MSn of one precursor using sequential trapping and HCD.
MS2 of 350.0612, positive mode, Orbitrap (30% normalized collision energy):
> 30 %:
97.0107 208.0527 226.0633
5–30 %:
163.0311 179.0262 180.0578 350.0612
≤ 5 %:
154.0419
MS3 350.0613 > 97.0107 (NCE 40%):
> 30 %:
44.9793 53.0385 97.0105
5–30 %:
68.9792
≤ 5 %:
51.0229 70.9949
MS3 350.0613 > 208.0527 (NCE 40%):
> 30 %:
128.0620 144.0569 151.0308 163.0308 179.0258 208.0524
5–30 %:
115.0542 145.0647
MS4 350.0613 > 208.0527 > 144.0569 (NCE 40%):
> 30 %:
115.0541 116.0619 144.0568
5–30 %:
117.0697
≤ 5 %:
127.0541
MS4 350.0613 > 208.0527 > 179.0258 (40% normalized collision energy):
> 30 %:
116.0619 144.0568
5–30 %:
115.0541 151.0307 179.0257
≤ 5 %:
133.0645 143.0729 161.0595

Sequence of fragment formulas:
C17H17ClNO3S+ -(C12H12ClNO3)-> C5H5S+
C17H17ClNO3S+ -(C6H6O2S)-> C11H11ClNO+ -(CH3N)-> C10H8ClO+
Q: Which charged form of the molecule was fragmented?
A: [M+H]+
Q: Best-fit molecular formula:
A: C17H16ClNO3S
Q: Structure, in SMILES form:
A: O=C(O)C1CN(C(=O)Cc2ccsc2)CC1c1ccc(Cl)cc1
Q: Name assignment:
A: (3S,4R)-4-(4-chlorophenyl)-1-[2-(thiophen-3-yl)acetyl]pyrrolidine-3-carboxylic acid
